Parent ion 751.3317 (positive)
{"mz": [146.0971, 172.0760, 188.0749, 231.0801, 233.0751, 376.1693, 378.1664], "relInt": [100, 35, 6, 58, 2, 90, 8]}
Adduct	[2M+H]+
Formula	C19H25N3O3S
Smiles	c1cc2[nH]c(C(=O)NC3CCCN(S(=O)(=O)C4CC4)C3)cc2c(C)c1C
Instrument	Bruker timsTOF Pro 2
Collision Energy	40 eV
Ccs	266.2
